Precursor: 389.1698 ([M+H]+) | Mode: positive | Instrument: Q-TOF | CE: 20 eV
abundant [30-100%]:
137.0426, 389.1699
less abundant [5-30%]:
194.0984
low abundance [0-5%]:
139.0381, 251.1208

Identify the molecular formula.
C21H25FN2O2S
Which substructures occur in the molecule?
amide; tertiary amine; thioether; benzene ring; morpholine; aryl fluoride
SMILES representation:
CSc1ccc(CN(C)C(=O)CN2CCOC(c3ccc(F)cc3)C2)cc1
Record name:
2-[2-(4-fluorophenyl)morpholin-4-yl]-N-methyl-N-{[4-(methylsulfanyl)phenyl]methyl}acetamide
